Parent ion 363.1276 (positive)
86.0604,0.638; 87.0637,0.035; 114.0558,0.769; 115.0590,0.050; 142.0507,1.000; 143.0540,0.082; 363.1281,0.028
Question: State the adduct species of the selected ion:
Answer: [M+H]+
Question: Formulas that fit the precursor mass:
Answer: C14H17F3N4O4 (+0.4 ppm), C17H19FN4O2S (-2.6 ppm), C11H21ClF2N4O5 (+9.6 ppm); 106 CHNOPSFCl formulas within 10 ppm
Question: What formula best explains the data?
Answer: C14H17F3N4O4
Question: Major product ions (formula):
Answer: 114.0558 C5H8NO2+; 86.0604 C4H8NO+
Question: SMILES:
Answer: Cc1noc(C2(C(F)(F)F)CCN(C(=O)CN3CCOCC3=O)C2)n1
Question: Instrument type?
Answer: Bruker timsTOF Pro 2
Question: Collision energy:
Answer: 20/40/60 eV combined
Question: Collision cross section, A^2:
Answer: 174.1
